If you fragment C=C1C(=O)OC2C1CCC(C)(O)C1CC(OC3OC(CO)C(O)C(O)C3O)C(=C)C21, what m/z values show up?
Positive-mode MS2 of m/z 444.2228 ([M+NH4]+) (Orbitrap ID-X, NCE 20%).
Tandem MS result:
Dominant (>30%) at m/z 211.1121 [C15H15O+] 229.1226 [C15H17O2+] 265.1435 [C15H21O4+].
Intermediate (5-30%) at m/z 100.1120 167.0704 [C9H11O3+] 183.1171 [C14H15+] 201.1276 [C14H17O+] 247.1330 [C15H19O3+].
Minor (<5%) at m/z 171.0808 [C12H11O+] 185.0965 [C13H13O+] 187.1121 [C13H15O+] 193.1013 [C15H13+].
